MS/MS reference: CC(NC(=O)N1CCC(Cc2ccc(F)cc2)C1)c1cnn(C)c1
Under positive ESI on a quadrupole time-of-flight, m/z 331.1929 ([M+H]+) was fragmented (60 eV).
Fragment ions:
67.041 4 C4H5N+
68.049 5 C4H6N+
70.029 13 C3H4NO+
82.065 11 C5H8N+
83.060 32 C4H7N2+
109.045 82 C7H6F+
109.076 100 C6H9N2+
115.054 6 C9H7+
123.060 4 C8H8F+
133.045 6 C9H6F+
135.061 23 C9H8F+
146.054 5 C10H7F+
147.060 4 C10H8F+
148.069 4 C10H9F+
152.083 7 C7H10N3O+
163.092 8 C11H12F+
